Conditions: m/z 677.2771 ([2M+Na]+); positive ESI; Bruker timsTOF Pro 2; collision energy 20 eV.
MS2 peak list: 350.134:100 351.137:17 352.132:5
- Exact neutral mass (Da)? 327.1439
- What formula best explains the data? C15H25N3OS2
